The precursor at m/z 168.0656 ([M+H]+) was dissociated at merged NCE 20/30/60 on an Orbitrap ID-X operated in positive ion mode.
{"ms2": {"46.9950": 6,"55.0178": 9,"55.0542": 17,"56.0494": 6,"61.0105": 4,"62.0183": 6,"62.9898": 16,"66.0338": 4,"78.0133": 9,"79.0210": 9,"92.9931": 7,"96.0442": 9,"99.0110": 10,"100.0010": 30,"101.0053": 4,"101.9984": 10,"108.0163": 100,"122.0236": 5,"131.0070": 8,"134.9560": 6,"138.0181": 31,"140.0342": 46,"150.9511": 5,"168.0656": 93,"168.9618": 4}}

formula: C8H9NO3
precursor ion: C8H10NO3+
fragments: 140.0342 C6H6NO3+, 138.0181 C6H4NO3+, 55.0542 C4H7+
neutral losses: C2H4 (ethylene) to 140.0342
name: 5-cyclobutyl-1,3-oxazole-4-carboxylic acid
smiles: O=C(O)c1ncoc1C1CCC1
